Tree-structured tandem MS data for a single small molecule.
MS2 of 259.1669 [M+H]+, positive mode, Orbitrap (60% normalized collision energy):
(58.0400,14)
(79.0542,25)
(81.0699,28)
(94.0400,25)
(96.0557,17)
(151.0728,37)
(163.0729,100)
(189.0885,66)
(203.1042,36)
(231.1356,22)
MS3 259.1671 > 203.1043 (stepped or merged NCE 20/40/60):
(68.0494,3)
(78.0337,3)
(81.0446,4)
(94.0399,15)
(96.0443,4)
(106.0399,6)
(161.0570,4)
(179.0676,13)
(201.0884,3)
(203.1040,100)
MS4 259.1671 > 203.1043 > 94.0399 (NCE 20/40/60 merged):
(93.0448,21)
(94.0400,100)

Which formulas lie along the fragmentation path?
C13H19N6+ -(C4H8)-> C9H11N6+ -(C5H7N3)-> C4H4N3+
{"formula": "C13H18N6", "smiles": "CCn1c(-c2ccn[nH]2)nnc1N1CC2CCC2C1"}
